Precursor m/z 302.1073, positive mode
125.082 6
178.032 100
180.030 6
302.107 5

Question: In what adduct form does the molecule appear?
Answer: [M+H]+
Question: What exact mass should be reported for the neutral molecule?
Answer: 301.0997
Question: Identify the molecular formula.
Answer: C14H15N5OS
Question: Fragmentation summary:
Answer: 178.032 C9H8NOS+; 125.082 C5H9N4+
Question: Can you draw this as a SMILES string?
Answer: Cc1oc(-c2ccsc2)nc1CN1CCn2ncnc2C1
Question: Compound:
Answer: 5-methyl-2-(thiophen-3-yl)-4-({5H,6H,7H,8H-[1,2,4]triazolo[1,5-a]pyrazin-7-yl}methyl)-1,3-oxazole
Question: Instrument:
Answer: Bruker timsTOF Pro 2
Question: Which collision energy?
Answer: 20 eV
Question: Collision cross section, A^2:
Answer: 165.0
